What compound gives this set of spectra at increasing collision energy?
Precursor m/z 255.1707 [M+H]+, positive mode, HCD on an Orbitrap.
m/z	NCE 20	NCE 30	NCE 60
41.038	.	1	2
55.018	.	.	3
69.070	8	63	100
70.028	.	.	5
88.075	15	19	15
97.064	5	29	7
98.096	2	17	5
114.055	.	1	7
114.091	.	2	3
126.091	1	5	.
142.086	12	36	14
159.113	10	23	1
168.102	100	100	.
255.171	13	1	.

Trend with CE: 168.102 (C9H14NO2+) dominant early, 69.070 (C5H9+) dominant late.
- Which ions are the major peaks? 168.102 C9H14NO2+, 159.113 C7H15N2O2+, 142.086 C7H12NO2+, 98.096 C6H12N+, 97.064 C6H9O+, 88.075 C4H10NO+, 69.070 C5H9+
- Which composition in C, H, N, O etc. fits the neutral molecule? C13H22N2O3
- Structure, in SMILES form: O=C(NCCC(=O)N1CCOCC1)C1CCCC1
